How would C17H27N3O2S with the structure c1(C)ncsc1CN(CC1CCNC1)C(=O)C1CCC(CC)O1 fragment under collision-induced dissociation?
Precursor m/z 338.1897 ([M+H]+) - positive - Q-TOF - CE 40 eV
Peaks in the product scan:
81.071[0.06] (C6H9+)
82.066[0.03] (C5H8N+)
85.012[0.08]
99.081[0.03] (C6H11O+)
101.108[0.02] (C5H13N2+)
112.022[1.00] (C5H6NS+)
227.176[0.09] (C12H23N2O2+)
Collision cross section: 181.7
